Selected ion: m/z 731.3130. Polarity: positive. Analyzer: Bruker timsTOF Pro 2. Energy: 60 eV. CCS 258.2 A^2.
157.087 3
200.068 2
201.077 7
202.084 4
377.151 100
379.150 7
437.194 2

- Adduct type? [2M+Na]+
- Which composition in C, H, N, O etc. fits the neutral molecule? C17H26N2O4S
- Write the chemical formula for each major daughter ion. 202.084 C10H13NNaO2+
- Report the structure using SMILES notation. CCC1CCN(S(=O)(=O)N(C)c2cccc(CCC(=O)O)c2)CC1
